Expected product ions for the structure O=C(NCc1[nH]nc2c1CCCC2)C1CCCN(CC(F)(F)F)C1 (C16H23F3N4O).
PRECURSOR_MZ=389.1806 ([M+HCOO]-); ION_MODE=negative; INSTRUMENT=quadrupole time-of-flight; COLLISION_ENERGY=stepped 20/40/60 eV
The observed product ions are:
>30%: 189.0851 [C8H11F2N2O-], 343.1748 [C16H22F3N4O-] | 5-30%: 149.0727, 169.0789, 209.0899, 323.1693 [C16H21F2N4O-] | <5%: 121.0766 [C7H9N2-]
CCS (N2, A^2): 191.5
